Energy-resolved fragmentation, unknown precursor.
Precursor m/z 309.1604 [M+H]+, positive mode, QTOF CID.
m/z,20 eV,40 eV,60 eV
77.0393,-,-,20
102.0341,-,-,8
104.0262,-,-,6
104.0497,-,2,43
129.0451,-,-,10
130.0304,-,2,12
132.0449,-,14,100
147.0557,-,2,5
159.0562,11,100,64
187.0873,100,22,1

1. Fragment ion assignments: 187.0873 C11H11N2O+; 159.0562 C9H7N2O+; 130.0304 C8H4NO+; 77.0393 C6H5+
2. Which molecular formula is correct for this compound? C19H20N2O2
3. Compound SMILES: Cc1ccc(OCCCn2ncc3ccccc3c2=O)cc1C
